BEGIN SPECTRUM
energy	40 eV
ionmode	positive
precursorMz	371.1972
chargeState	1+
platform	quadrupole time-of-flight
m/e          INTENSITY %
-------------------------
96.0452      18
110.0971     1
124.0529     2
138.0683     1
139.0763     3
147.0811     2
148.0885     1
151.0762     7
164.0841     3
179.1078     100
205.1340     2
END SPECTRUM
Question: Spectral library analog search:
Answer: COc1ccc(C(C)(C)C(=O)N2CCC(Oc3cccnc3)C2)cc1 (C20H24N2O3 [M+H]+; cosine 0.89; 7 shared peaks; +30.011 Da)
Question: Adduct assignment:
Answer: [M+H]+
Question: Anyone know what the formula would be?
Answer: C21H26N2O4
Question: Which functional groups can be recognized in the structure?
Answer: amide; methoxy; benzene ring; pyridine; pyrrolidine
Question: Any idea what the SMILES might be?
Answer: COc1ccc(C(C)(C)C(=O)N2CCC(Oc3cccnc3)C2)cc1OC
